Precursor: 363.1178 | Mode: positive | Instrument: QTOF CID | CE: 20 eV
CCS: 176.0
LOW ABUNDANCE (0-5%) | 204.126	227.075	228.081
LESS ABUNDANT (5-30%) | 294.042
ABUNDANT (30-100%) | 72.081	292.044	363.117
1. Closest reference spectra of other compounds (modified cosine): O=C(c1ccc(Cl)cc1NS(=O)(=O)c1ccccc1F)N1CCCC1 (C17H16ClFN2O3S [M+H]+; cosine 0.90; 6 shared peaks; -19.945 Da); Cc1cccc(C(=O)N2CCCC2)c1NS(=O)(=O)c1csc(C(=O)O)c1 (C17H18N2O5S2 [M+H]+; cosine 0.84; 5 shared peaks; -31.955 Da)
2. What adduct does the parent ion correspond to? [M+H]+
3. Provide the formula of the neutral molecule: C18H19FN2O3S
4. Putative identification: 2-fluoro-N-[3-methyl-2-(pyrrolidine-1-carbonyl)phenyl]benzene-1-sulfonamide
5. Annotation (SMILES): Cc1cccc(NS(=O)(=O)c2ccccc2F)c1C(=O)N1CCCC1
